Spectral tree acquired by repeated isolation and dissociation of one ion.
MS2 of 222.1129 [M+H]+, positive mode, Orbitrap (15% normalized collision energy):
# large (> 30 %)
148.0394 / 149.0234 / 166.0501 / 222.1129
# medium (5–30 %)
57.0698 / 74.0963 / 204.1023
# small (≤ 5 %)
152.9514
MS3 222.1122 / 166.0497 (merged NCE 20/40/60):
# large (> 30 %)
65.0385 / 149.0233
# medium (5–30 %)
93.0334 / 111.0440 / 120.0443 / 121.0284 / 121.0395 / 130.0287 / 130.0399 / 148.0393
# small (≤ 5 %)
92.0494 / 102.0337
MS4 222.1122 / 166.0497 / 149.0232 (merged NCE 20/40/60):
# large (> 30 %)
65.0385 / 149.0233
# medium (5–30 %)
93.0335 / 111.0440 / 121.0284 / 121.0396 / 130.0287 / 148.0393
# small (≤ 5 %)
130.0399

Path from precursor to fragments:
C12H16NO3+, minus C4H8 gives C8H8NO3+, minus H3N gives C8H5O3+
Q: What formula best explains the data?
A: C12H15NO3
Q: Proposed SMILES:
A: CC(C)(C)NC(=O)c1ccccc1C(=O)O
